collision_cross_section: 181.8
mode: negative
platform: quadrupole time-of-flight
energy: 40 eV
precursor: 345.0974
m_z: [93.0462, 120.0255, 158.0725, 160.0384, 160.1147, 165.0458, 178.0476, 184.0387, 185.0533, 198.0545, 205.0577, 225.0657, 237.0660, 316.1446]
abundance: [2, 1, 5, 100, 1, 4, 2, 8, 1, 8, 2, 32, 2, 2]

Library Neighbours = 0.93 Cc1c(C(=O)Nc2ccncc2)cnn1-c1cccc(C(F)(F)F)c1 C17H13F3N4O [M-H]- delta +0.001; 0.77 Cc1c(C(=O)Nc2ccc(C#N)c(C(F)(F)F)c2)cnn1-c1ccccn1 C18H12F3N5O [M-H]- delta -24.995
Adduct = [M-H]-
Candidate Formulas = C9H15ClF4N8 (+0.7 ppm), C17H13F3N4O (+1.5 ppm), C12H19F4N2O3P (-6.5 ppm); 93 CHNOPSFCl formulas within 10 ppm
Formula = C17H13F3N4O
Smiles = c1ccncc1NC(=O)c1cnn(-c2cccc(C(F)(F)F)c2)c1C
